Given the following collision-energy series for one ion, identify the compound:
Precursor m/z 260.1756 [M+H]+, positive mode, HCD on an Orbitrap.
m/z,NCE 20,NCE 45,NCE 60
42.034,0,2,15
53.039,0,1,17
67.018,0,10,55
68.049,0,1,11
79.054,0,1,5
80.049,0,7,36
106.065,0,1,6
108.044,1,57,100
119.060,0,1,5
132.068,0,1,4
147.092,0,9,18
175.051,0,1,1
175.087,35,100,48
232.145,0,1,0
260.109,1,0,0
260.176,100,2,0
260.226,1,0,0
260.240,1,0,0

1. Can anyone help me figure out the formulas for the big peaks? 175.087 C10H11N2O+, 147.092 C9H11N2+, 80.049 C5H6N+, 68.049 C4H6N+, 67.018 C4H3O+, 53.039 C4H5+, 42.034 C2H4N+
2. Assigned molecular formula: C15H21N3O
3. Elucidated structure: c1(C(=O)NCC2CCC2)c(C)nc(C2CC2)nc1C
